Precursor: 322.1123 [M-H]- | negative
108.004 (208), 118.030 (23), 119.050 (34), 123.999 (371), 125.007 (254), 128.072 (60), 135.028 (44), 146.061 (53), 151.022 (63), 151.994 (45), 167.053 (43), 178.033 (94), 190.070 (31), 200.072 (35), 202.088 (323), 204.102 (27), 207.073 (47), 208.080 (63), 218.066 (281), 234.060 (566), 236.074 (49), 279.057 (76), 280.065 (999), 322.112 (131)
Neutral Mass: 323.1191
Formula: C16H21NO4S
Fragments: 280.065 C13H14NO4S-; 234.060 C12H12NO2S-; 123.999 C6H4OS-
Groups: carboxylic acid, amide, benzene ring, piperidine
Smiles: CC(C)S(=O)c1ccc(C(=O)N2CCCCC2C(=O)O)cc1
Name: (2R)-1-[4-(propane-2-sulfinyl)benzoyl]piperidine-2-carboxylic acid
Instrument: Bruker timsTOF Pro 2
Collision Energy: stepped 20/40/60 eV
Ccs: 182.5
